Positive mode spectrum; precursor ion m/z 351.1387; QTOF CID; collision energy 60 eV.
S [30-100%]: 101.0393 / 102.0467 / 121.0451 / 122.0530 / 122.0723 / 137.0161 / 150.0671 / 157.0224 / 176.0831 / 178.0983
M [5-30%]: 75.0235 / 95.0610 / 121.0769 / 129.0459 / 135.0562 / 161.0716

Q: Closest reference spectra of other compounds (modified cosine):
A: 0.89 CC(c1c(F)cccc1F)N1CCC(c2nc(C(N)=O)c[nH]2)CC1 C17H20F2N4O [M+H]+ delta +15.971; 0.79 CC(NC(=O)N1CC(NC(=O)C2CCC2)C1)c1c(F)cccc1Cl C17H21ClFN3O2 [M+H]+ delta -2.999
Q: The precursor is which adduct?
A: [M+H]+
Q: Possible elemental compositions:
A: C17H20ClFN4O (+1.3 ppm), C11H21F3N2O7 (+3.8 ppm), C9H21ClF2N6O4 (+9.5 ppm); 80 CHNOPSFCl formulas within 10 ppm
Q: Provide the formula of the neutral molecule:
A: C17H20ClFN4O
Q: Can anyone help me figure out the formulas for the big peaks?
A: 178.0983 C9H12N3O+, 157.0224 C8H7ClF+, 150.0671 C7H8N3O+, 122.0530 C8H7F+, 121.0451 C8H6F+
Q: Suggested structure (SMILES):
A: CC(c1cccc(Cl)c1F)N1CCC(c2nc(C(N)=O)c[nH]2)CC1
Q: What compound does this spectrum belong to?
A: 2-{1-[1-(3-chloro-2-fluorophenyl)ethyl]piperidin-4-yl}-1H-imidazole-4-carboxamide
